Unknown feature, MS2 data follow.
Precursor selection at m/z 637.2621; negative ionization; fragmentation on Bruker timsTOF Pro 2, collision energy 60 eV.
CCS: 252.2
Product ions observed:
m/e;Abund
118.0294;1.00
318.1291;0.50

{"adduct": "[2M-H]-", "neutral_mass": "319.1354", "precursor_ion": "C32H41N6O4S2-", "formula": "C16H21N3O2S", "rdbe": "8", "groups": "phenol, alcohol, benzene ring", "smiles": "C1CN(c2nnc(-c3ccc(O)cc3)s2)CC(C)(C)CC1O", "name": "1-[5-(4-hydroxyphenyl)-1,3,4-thiadiazol-2-yl]-6,6-dimethylazepan-4-ol"}
